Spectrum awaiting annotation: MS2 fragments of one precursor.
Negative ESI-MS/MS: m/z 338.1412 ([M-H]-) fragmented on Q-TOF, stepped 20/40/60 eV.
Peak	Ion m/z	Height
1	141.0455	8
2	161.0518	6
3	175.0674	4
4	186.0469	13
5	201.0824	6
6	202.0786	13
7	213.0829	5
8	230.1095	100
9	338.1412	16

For [M-H]- the neutral molecule weighs 338.1412 + 1.0073 = 339.1485.
Of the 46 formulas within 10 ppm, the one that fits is C18H18FN5O (-3.1 ppm, RDBE 12).
Peak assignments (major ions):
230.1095 C13H13FN3-, loss of C5H4N2O
213.0829 C13H10FN2-, loss of C5H7N3O
202.0786 C11H9FN3-, loss of C7H8N2O
201.0824 C12H10FN2-, loss of C6H7N3O
186.0469 C10H5FN3-, loss of C8H12N2O
175.0674 C10H8FN2-, loss of C8H9N3O
161.0518 C9H6FN2-, loss of C9H11N3O
141.0455 C9H5N2-, loss of C9H12FN3O
Here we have 1-{2-[4-(2-fluorophenyl)-1H-imidazol-2-yl]pyrrolidin-1-yl}-2-(1H-pyrazol-5-yl)ethan-1-one, C18H18FN5O, whose SMILES is O=C(Cc1ccn[nH]1)N1CCCC1c1nc(-c2ccccc2F)c[nH]1.
